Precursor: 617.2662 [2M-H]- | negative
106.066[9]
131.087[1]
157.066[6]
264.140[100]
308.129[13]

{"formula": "C19H19NO3", "groups": "carboxylic acid; amide; benzene ring", "smiles": "Cc1ccccc1C1CC1C(=O)Nc1cccc(CC(=O)O)c1", "instrument": "Bruker timsTOF Pro 2", "collision_energy": "stepped 20/40/60 eV", "ccs": "257.5"}
